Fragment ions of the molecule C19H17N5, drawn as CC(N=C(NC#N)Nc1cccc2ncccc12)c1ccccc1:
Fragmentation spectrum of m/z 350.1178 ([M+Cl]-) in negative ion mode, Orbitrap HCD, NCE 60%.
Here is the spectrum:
  41.0141 | 32 (CHN2-)
  143.0610 | 100 (C9H7N2-)
